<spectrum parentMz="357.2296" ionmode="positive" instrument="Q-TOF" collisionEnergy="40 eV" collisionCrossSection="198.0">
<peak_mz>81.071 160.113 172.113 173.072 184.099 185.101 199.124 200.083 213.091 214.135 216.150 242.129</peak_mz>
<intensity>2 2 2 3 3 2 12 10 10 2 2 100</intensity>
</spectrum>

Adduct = [M+H]+
Neutral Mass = 356.2212
Precursor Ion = C20H29N4O2+
Fragments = 242.129 C14H16N3O+; 200.083 C11H10N3O+; 199.124 C13H15N2+; 184.099 C12H12N2+
Formula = C20H28N4O2
Rdbe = 9
Groups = urea, benzene ring, pyrazole
Smiles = CCCc1c(NC(=O)NC2CCCOCC2)cnn1-c1cccc(C)c1
